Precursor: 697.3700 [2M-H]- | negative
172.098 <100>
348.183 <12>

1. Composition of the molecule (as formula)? C19H27NO5
2. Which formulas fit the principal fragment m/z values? 348.183 C19H26NO5-, 172.098 C8H14NO3-
3. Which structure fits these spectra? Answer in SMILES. CC(C)Oc1ccccc1CC(=O)N(CCC(=O)O)C1CCOCC1
4. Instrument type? Bruker timsTOF Pro 2
5. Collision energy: 40 eV
6. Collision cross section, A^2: 266.6
